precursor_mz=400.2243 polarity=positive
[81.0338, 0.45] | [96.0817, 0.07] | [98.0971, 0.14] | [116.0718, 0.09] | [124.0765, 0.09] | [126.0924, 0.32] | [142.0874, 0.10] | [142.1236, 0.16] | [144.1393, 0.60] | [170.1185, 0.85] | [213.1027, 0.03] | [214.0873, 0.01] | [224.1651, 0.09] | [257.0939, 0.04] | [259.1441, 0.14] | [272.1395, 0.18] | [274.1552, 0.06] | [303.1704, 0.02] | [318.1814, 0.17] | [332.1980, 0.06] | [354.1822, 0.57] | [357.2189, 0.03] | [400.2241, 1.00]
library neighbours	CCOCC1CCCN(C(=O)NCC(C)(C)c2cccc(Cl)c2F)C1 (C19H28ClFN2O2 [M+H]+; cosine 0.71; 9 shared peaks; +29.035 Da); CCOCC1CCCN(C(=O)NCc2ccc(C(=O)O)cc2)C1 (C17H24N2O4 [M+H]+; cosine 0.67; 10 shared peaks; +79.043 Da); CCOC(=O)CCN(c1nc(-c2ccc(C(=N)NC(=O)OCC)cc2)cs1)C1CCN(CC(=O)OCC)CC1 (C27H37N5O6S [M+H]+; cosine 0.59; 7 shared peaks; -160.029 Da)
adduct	[M+H]+
neutral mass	399.2158
formula	C22H29N3O4
fragments	354.1822 C20H24N3O3+; 318.1814 C17H24N3O3+; 272.1395 C15H18N3O2+; 170.1185 C9H16NO2+; 144.1393 C8H18NO+; 142.1236 C8H16NO+; 126.0924 C7H12NO+; 81.0338 C5H5O+
smiles	CCOCC1CCCN(C(=O)NCc2cccc(C(=O)NCc3ccco3)c2)C1
instrument	Bruker timsTOF Pro 2
collision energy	20 eV
ccs	194.3
